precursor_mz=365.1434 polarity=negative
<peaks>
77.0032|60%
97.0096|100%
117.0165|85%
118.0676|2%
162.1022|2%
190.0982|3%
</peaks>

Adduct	[M-H]-
Formula	C17H20F2N4O3
Rdbe	9
Smiles	Cc1c(C2C(CNC(=O)c3ccc(C(F)F)o3)CC(=O)N2C)cnn1C
Instrument	Bruker timsTOF Pro 2
Collision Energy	40 eV
Ccs	187.2
